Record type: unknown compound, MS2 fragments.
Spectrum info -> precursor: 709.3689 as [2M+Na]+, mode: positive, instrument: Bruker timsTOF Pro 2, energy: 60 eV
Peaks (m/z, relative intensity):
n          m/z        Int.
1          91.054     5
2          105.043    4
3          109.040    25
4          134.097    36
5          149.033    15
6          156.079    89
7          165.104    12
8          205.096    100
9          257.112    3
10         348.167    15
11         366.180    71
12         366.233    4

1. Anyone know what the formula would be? C19H25N3O3
2. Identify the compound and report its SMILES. Cc1nn(C(C)(C)C)cc1C(=O)N(Cc1ccccc1)C(C)C(=O)O
3. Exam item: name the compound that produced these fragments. 2-[N-benzyl-1-(1-tert-butyl-3-methyl-1H-pyrazol-4-yl)formamido]propanoic acid
